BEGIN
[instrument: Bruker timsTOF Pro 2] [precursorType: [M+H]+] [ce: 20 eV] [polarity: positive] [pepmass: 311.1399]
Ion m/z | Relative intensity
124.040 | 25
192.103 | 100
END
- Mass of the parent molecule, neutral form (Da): 310.1317
- What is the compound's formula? C18H18N2O3
- What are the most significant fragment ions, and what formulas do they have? 192.103 C11H14NO2+, 124.040 C6H6NO2+
- Substructures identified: amide; nitrile; benzene ring; furan
- Identify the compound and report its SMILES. N#Cc1cccc(OCc2ccoc2C(=O)NC2CCCC2)c1
